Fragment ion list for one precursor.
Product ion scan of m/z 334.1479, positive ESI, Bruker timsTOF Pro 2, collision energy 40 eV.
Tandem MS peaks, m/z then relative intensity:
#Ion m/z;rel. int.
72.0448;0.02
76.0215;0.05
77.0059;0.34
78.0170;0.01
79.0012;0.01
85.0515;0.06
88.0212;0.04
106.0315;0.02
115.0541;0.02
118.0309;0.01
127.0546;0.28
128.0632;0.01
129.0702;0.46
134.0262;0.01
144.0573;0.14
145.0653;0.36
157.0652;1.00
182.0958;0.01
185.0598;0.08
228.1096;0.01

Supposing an [M+H]+ ion, M works out to 334.1479 - 1.0073 = 333.1406 Da.
Of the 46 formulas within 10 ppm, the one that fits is C18H23NO3S (+2.3 ppm, RDBE 8).
Interpretation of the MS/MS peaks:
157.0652 C11H9O+, loss of C7H15NO2S
145.0653 C10H9O+, loss of C8H15NO2S
129.0702 C10H9+, loss of C8H15NO3S
127.0546 C10H7+, loss of C8H17NO3S
77.0059 C2H5OS+, loss of C16H19NO2
These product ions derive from CC(C)(C)S(=O)CCNC(=O)COc1ccc2ccccc2c1, molecular formula C18H23NO3S.
